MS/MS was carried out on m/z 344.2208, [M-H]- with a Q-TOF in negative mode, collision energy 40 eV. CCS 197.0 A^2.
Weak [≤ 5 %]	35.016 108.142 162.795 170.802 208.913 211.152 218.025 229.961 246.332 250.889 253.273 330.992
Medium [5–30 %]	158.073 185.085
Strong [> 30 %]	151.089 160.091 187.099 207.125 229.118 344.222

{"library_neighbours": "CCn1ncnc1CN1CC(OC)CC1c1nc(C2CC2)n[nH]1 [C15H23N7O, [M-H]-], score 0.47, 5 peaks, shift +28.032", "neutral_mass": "345.2277", "candidate_formulas": "C17H27N7O (+1.1 ppm), C14H28FN7O2 (-2.2 ppm), C16H32ClN5O (-4.2 ppm); 16 CHNOPSFCl formulas within 10 ppm", "formula": "C17H27N7O", "groups": "methoxy; tertiary amine; pyrrolidine", "smiles": "n1[nH]c(C2CC(OC)CN2Cc2ncnn2C(C)(C)C)nc1C1CC1"}
